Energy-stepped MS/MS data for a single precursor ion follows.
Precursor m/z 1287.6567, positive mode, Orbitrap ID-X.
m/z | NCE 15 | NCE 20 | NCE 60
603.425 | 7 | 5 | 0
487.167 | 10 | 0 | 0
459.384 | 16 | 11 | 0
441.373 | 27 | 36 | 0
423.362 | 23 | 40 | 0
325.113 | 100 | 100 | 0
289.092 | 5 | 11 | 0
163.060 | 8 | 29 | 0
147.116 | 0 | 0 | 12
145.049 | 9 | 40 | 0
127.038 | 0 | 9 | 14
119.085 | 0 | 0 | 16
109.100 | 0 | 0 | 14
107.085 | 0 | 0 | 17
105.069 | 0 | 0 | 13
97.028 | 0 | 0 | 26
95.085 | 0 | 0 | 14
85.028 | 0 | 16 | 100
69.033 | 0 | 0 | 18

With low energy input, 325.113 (C12H21O10+) is the prominent product ion; with high energy input, 85.028 (C4H5O2+) is.
Adduct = [M+H]+
Fragments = 325.113 C12H21O10+; 289.092 C12H17O8+; 163.060 C6H11O5+; 145.049 C6H9O4+; 127.038 C6H7O3+; 97.028 C5H5O2+; 85.028 C4H5O2+; 69.033 C4H5O+
Formula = C60H102O29
Smiles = CC(CCC(OC1OC(COC2OC(CO)C(O)C(O)C2O)C(O)C(O)C1OC1OC(CO)C(O)C(O)C1O)C(C)(C)O)C1CCC2(C)C3CC=C4C(CCC(OC5OC(CO)C(OC6OC(CO)C(O)C(O)C6O)C(O)C5O)C4(C)C)C3(C)C(O)CC12C
Name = Isomogroside V
